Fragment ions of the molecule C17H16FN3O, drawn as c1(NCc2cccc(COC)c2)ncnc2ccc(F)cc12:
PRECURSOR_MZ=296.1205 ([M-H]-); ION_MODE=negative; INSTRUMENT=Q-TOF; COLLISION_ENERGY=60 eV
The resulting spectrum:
strong (>30%): 160.0317 [C8H3FN3-]
medium (5-30%): 113.0142 120.0256 127.0300 [C8H3N2-] 133.0209 140.0256 [C8H2N3-]
weak (<5%): 135.0358
CCS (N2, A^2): 172.7
